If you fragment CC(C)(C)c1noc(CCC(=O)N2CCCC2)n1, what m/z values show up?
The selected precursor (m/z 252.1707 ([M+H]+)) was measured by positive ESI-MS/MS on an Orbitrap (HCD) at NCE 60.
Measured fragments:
57.0698 (100, C4H9+), 98.0600 (90, C5H8NO+), 126.0913 (78, C7H12NO+), 55.0542 (42, C4H7+), 154.0862 (36), 72.0807 (36, C4H10N+), 100.0392 (30), 84.0443 (16, C4H6NO+), 41.0386 (15, C3H5+), 70.0650 (15, C4H8N+), 98.0963 (10, C6H12N+), 72.0443 (9, C3H6NO+), 55.0178 (8, C3H3O+), 112.0393 (8), 56.0131 (4, C2H2NO+), 56.0495 (3, C3H6N+), 82.0287 (2, C4H4NO+)
